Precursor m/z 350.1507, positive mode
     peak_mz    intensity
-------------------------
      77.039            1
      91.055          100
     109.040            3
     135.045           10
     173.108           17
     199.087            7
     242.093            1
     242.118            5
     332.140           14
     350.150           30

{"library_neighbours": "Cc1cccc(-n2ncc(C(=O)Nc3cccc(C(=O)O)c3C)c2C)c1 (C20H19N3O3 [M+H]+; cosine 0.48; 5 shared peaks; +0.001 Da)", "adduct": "[M+H]+", "neutral_mass": "349.1426", "candidate_formulas": "C9H22ClF2N7O3 (-1.9 ppm), C20H19N3O3 (+2.2 ppm), C11H26Cl2FN5O2 (-3.8 ppm), C11H24N7O2PS (-4.5 ppm); 64 CHNOPSFCl formulas within 10 ppm", "formula": "C20H19N3O3", "fragments": "332.140 C20H18N3O2+, 199.087 C12H11N2O+, 173.108 C11H13N2+, 135.045 C8H7O2+, 91.055 C7H7+", "smiles": "c1cc(CNC(=O)c2cnn(Cc3ccccc3)c2C)cc(C(=O)O)c1", "name": "3-{[(1-benzyl-5-methyl-1H-pyrazol-4-yl)formamido]methyl}benzoic acid", "instrument": "Bruker timsTOF Pro 2", "collision_energy": "20/40/60 eV combined", "ccs": "190.5"}
